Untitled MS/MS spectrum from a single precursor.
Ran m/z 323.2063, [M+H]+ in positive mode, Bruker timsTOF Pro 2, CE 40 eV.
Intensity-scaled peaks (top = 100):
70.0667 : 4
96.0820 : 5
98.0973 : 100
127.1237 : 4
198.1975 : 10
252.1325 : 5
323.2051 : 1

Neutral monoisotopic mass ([M+H]+): 323.2063 - 1.0073 = 322.1990 Da
Mass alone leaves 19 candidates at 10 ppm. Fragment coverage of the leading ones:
C14H25F3N4O +3.0 ppm, 100%
C16H26N4O3 -4.6 ppm, 100%
C12H30N6S2 +5.2 ppm, 100%
C17H24F2N4 +6.6 ppm, 100%
Equal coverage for C14H25F3N4O and C16H26N4O3 in the MS/MS; the formula we report is C14H25F3N4O (+3.0 ppm, RDBE 3).
Product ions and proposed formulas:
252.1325 C10H17F3N3O+, loss of C4H9N
198.1975 C11H24N3+, loss of C3H2F3NO
127.1237 C7H15N2+, loss of C7H11F3N2O
98.0973 C6H12N+, loss of C8H14F3N3O
96.0820 C6H10N+, loss of C8H16F3N3O
70.0667 C4H8N+, loss of C10H18F3N3O; pyrrolinium (proline/pyrrolidine immonium)
So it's CN1CCC(N2CCC(N(C)C(=O)NCC(F)(F)F)C2)CC1, which fits C14H25F3N4O.
